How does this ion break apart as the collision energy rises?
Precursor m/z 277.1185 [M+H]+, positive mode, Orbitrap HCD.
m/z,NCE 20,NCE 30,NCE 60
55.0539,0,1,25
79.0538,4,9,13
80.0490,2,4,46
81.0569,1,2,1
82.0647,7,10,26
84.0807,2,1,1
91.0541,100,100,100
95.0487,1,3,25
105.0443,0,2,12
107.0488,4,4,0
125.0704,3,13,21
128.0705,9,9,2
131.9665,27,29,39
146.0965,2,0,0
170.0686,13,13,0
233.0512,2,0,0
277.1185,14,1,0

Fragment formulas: 170.0686 C7H10N2O3+, 125.0704 C6H9N2O+, 105.0443 C6H5N2+, 95.0487 C6H7O+, 91.0541 C7H7+, 82.0647 C5H8N+, 80.0490 C5H6N+, 79.0538 C6H7+
Assigned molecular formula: C14H16N2O4
Write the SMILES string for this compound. C(=O)(O)C1CCC2CN1C(=O)N2OCc1ccccc1
